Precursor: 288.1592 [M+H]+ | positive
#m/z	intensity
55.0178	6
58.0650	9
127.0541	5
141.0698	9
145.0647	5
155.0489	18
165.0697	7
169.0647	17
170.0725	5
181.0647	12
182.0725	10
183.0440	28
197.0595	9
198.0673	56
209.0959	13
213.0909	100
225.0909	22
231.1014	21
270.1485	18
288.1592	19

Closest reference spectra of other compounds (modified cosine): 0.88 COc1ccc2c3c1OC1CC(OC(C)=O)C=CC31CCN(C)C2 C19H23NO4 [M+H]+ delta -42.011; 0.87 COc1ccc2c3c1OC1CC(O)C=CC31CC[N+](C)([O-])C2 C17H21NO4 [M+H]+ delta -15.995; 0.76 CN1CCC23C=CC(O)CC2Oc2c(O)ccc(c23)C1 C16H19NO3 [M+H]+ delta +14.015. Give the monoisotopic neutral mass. 287.1521. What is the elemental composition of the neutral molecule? C17H21NO3. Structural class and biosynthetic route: Alkaloids > Tyrosine alkaloids > Amarylidaceae alkaloids. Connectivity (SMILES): COc1ccc2c3c1OC1CC(O)C=CC31CCN(C)C2. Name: galanthamine. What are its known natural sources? Narcissus confusus, Lycoris sanguinea, Lycoris radiata, Leucojum aestivum, among others. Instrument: Orbitrap ID-X, MSn scans merged into one pseudo-MS2. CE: stepped or merged NCE 20/30/40/60.
